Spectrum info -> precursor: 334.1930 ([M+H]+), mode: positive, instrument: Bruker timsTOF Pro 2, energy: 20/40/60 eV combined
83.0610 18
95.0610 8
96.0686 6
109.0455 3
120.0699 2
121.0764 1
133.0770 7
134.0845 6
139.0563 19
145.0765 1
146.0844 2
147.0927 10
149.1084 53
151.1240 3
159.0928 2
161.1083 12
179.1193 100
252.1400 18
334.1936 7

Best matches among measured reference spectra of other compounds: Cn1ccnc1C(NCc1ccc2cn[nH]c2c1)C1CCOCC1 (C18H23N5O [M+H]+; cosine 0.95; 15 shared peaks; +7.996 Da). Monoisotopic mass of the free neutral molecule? 333.1853. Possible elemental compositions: C18H24FN3O2 (+1.4 ppm), C8H22F3N9O2 (+2.6 ppm), C13H24F5N3O (+5.3 ppm), C13H22F3N7 (-9.5 ppm); 25 CHNOPSFCl formulas within 10 ppm. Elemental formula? C18H24FN3O2. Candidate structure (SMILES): Cn1ccnc1C(NCc1cccc(OC)c1F)C1CCOCC1.
